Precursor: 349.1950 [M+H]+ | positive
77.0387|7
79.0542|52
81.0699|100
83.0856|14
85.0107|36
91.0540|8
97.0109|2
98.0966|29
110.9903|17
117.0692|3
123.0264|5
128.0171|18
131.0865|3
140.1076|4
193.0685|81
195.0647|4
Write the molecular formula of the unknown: C19H28N2O2S. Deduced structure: CC(=O)NC1CCC(NC(=O)c2csc(C3CCCCC3)c2)CC1. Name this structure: 5-cyclohexyl-N-(4-acetamidocyclohexyl)thiophene-3-carboxamide. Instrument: Bruker timsTOF Pro 2. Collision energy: 60 eV. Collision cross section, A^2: 199.1.
